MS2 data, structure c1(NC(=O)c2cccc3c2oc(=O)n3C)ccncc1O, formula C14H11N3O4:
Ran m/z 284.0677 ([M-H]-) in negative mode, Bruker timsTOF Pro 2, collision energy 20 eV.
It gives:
(135.020, 100) <C6H3N2O2->
(284.068, 92) <C14H10N3O4->
(240.078, 61) <C13H10N3O2->
(225.055, 19)
(148.040, 6) <C8H6NO2->
(183.057, 3)
CCS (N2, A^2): 164.2
